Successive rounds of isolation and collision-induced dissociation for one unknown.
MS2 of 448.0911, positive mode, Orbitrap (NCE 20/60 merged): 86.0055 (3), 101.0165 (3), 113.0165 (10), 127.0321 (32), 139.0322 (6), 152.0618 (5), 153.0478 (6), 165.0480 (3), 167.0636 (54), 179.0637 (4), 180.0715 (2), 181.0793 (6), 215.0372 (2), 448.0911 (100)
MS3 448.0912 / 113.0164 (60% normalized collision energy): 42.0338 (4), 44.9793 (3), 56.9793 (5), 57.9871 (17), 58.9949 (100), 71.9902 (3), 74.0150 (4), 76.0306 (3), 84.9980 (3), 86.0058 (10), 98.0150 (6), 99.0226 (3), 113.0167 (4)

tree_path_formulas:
C21H23ClN3O2S2+, minus C17H18ClNO2S gives C4H5N2S+
ADDUCT	[M+H]+
FORMULA	C21H22ClN3O2S2
SMILES	c1ccc(-c2ccc(Cl)cc2)cc1S(=O)(=O)NCC1CCCN(c2nccs2)C1
